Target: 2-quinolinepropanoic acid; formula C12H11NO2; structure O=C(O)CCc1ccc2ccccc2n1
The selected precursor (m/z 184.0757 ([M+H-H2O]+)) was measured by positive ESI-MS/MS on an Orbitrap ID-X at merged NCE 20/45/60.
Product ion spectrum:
30-100%: m/z 128.0494 156.0807 184.0756
5-30%: m/z 115.0541 146.0600
0-5%: m/z 95.0490 160.0758
